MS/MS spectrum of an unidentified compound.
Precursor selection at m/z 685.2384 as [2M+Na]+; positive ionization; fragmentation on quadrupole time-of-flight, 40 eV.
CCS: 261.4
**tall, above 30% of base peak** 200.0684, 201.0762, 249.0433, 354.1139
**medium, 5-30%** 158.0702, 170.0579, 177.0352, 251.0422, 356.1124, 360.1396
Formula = C18H21NO3S
Groups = amide; methoxy; benzene ring
Smiles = COc1ccccc1NC(=O)C(C)S(=O)Cc1cccc(C)c1
